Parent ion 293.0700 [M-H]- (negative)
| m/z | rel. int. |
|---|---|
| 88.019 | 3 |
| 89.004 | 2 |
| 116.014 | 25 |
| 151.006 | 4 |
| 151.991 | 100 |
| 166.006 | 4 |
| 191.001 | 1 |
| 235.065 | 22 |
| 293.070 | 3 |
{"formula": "C14H15ClN2O3", "fragments": "235.065 C12H12ClN2O-, 151.991 C7H3ClNO-, 116.014 C7H2NO-", "smiles": "N#Cc1ccc(OCC(=O)NCC2CCCO2)cc1Cl", "instrument": "Bruker timsTOF Pro 2", "collision_energy": "stepped 20/40/60 eV", "ccs": "167.3"}
